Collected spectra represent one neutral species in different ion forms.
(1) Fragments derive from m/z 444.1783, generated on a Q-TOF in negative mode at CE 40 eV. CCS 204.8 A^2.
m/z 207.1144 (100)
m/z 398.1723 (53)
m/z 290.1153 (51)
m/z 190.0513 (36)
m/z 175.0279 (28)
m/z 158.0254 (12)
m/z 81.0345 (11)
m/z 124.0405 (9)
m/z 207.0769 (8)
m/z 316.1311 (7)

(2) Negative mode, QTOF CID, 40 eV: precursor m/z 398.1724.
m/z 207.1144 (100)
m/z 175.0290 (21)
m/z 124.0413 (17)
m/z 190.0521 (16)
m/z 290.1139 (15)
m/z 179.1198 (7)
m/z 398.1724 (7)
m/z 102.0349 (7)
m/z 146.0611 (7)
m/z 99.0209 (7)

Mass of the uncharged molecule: 399.1801 from 444.1783 as [M+HCOO]-; 399.1797 from 398.1724 as [M-H]-.
1. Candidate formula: C21H25N3O5
2. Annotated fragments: from the [M+HCOO]- precursor, 398.1723 C21H24N3O5-, 290.1153 C14H16N3O4-, 207.1144 C11H15N2O2-, 190.0513 C10H8NO3-, 158.0254 C9H4NO2-
3. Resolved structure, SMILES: COc1ccccc1C(=O)NCC(=O)N1CCC(NC(=O)c2ccoc2C)CC1
